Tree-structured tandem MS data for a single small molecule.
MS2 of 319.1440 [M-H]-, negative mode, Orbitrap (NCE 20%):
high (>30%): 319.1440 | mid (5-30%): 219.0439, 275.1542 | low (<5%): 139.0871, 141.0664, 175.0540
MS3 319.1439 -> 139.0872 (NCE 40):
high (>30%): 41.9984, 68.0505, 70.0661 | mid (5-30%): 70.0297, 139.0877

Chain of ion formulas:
C12H23N4O4S- -(C5H12N2O3S)-> C7H11N2O-
Anyone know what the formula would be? C12H24N4O4S. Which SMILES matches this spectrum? CC(C(=O)O)N1CCN(S(=O)(=O)N2CCN(C)CC2)CC1.
